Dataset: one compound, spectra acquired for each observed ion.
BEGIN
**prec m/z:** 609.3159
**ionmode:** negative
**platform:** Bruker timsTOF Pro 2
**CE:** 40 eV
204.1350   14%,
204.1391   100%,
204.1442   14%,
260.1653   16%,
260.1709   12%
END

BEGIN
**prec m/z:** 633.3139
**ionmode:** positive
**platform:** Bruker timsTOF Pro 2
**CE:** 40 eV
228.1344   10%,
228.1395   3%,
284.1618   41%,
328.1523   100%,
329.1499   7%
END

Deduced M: 305.1616 from 609.3159 as [2M-H]-, 305.1623 from 633.3139 as [2M+Na]+.
{"formula": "C17H23NO4", "fragments": "from the [2M-H]- precursor, 260.1653 C16H22NO2-; 204.1391 C13H18NO-", "smiles": "CC(C(=O)O)C(=O)Nc1ccccc1OCC1CCCCC1"}
